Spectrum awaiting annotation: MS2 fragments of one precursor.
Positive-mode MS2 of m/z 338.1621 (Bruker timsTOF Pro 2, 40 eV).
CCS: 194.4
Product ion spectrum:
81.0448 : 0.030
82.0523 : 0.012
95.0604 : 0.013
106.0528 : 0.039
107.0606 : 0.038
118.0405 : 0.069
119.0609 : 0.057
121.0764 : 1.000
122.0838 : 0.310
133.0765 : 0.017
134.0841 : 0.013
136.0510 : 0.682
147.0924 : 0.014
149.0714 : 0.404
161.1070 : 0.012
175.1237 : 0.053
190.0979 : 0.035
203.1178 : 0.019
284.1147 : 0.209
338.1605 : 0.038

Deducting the [M+H]+ adduct from the precursor gives 338.1621 - 1.0073 = 337.1548 Da.
36 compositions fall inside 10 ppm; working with C18H19N5O2 (+2.8 ppm; RDBE 12).
MS2 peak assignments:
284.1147 C14H14N5O2+, loss of C4H6
136.0510 C6H6N3O+, loss of C12H14N2O
122.0838 C7H10N2+, loss of C11H10N3O2
121.0764 C7H9N2+, loss of C11H11N3O2
119.0609 C7H7N2+, loss of C11H13N3O2
118.0405 C6H4N3+, loss of C12H16N2O2
106.0528 C6H6N2+, loss of C12H14N3O2
Fragmentation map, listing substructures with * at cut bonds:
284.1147 *Oc1ccc(-c2noc(C3CCCc4nccn43)n2)cn1
122.0838 *C1CCCc2nccn21
121.0764 *C1CCCc2nccn21
119.0609 *C1CCCc2nccn21
Assigned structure c1cn2c(n1)CCCC2c1nc(-c2ccc(OCC3CC3)nc2)no1; molecular formula C18H19N5O2.
